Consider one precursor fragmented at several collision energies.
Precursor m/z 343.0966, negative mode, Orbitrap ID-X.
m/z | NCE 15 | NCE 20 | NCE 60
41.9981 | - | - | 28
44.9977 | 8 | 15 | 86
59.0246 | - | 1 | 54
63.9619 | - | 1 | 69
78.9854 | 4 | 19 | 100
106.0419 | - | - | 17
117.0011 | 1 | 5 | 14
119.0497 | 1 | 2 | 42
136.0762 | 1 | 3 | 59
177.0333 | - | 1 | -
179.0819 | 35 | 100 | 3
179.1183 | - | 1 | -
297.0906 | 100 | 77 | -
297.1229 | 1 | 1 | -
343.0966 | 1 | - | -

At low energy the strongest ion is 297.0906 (C13H17N2O4S-), but at high energy 78.9854 (CH3O2S-) outgrows it.
{"adduct": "[M+HCOO]-", "formula": "C13H18N2O4S", "smiles": "O=C(NCCc1ccc(O)cc1)NC1CCS(=O)(=O)C1"}
